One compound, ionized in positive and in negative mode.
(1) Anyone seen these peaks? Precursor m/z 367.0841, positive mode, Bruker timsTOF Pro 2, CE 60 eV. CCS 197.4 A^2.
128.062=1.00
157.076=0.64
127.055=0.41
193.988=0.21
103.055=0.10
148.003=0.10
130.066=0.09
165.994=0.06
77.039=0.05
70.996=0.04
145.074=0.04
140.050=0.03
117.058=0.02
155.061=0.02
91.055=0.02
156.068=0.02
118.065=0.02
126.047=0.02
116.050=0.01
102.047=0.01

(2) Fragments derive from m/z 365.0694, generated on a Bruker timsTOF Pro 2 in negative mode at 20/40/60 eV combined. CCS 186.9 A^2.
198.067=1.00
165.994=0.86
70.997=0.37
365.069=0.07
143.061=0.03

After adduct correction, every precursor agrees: 366.0768 from 367.0841 as [M+H]+, 366.0767 from 365.0694 as [M-H]-.
1. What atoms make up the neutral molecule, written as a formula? C16H13F3N4OS
2. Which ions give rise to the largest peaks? from the [M-H]- precursor, 198.067 C11H8N3O-; 165.994 C5H3F3NS-
3. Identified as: 4-methyl-N-{[4-(1H-pyrazol-5-yl)phenyl]methyl}-2-(trifluoromethyl)-1,3-thiazole-5-carboxamide
4. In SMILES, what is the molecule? FC(F)(F)c1nc(C)c(C(=O)NCc2ccc(-c3ccn[nH]3)cc2)s1
